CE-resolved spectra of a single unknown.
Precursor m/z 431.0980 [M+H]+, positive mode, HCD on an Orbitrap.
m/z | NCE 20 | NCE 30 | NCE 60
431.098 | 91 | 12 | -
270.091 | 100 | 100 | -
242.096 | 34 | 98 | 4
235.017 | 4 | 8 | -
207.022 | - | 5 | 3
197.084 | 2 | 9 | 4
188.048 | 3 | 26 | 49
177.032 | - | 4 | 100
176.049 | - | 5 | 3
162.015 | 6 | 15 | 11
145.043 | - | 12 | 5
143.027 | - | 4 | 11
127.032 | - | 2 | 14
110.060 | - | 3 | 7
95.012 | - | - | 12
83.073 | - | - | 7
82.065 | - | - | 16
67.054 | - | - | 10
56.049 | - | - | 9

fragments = 270.091 C11H16N3O3S+; 242.096 C10H16N3O2S+; 188.048 C6H10N3O2S+; 162.015 C4H8N3S2+; 145.043 C5H9N2OS+; 143.027 C5H7N2OS+; 82.065 C5H8N+; 67.054 C5H7+
formula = C15H22N6O3S3
smiles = CCSc1nnc(NC(=O)C2CCN(S(=O)(=O)c3cn(CC)cn3)CC2)s1
name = 1-[(1-ETHYL-1H-IMIDAZOL-4-YL)SULFONYL]-N-[5-(ETHYLSULFANYL)-1,3,4-THIADIAZOL-2-YL]PIPERIDINE-4-CARBOXAMIDE
